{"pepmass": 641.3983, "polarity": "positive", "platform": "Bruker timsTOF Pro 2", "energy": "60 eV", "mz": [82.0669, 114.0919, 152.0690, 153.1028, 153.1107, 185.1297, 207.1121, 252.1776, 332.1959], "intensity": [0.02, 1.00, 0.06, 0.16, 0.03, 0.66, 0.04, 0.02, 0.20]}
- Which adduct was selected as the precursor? [2M+Na]+
- Computed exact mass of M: 309.2052
- Which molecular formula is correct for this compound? C16H27N3O3
- Please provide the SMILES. CNC(=O)C1(COC)CCCN1Cc1cc(C(C)(C)C)on1
- Title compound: 1-[(5-tert-butyl-1,2-oxazol-3-yl)methyl]-2-(methoxymethyl)-N-methylpyrrolidine-2-carboxamide
